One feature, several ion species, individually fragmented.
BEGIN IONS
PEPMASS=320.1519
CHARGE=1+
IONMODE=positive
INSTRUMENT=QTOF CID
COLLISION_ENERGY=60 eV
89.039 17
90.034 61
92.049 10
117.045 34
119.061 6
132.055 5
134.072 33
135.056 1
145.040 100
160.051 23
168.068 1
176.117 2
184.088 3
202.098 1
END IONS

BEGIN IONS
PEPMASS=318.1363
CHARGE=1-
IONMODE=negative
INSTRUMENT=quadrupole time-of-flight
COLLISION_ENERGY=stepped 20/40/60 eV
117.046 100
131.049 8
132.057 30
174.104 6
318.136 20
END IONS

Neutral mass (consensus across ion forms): 319.1446 from 320.1519 as [M+H]+; 319.1436 from 318.1363 as [M-H]-
formula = C18H17N5O
fragments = from the [M+H]+ precursor, 160.051 C8H6N3O+; 145.040 C8H5N2O+; 134.072 C7H8N3+; 119.061 C7H7N2+; 117.045 C7H5N2+
smiles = CCCn1c(NC(=O)c2n[nH]c3ccccc23)nc2ccccc21
